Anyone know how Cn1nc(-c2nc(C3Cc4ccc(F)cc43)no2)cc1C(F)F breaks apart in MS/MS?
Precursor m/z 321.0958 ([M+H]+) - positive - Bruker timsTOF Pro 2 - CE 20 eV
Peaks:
big peaks:
159.037
mid-size peaks:
146.041, 121.045, 303.085, 321.096
small peaks:
164.052
CCS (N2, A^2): 171.2
